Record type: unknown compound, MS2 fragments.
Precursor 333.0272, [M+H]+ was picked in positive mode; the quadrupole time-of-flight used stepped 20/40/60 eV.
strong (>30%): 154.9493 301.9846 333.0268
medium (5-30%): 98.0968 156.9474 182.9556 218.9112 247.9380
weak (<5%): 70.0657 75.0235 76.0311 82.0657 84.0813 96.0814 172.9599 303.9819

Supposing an [M+H]+ ion, M works out to 333.0272 - 1.0073 = 332.0199 Da.
The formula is C12H17BrN2O2S (+1.5 ppm, RDBE 5).
Top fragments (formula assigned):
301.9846 C11H13BrNO2S+, loss of methylamine (CH5N)
247.9380 C7H7BrNO2S+, loss of C5H11N
218.9112 C6H4BrO2S+, loss of C6H14N2
154.9493 C6H4Br+, loss of C6H14N2O2S
98.0968 C6H12N+, loss of C6H6BrNO2S
96.0814 C6H10N+, loss of C6H8BrNO2S
84.0813 C5H10N+, loss of C7H8BrNO2S
82.0657 C5H8N+, loss of C7H10BrNO2S
76.0311 C6H4+, loss of C6H14BrN2O2S
Substructure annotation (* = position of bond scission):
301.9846 *CC1CCCN1S(=O)(=O)c1cccc(Br)c1
247.9380 *CN(*)S(=O)(=O)c1cccc(Br)c1
218.9112 *S(=O)(=O)c1cccc(Br)c1
154.9493 *c1cccc(Br)c1
Verdict: CNCC1CCCN1S(=O)(=O)c1cccc(Br)c1 (formula C12H17BrN2O2S).
